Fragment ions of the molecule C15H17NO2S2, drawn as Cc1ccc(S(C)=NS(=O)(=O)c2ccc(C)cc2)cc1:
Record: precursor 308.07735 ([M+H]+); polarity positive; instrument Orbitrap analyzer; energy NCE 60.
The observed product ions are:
91.05397:69 92.06177:6 105.06961:3 106.06482:2 123.02608:12 137.04183:5 138.04960:100
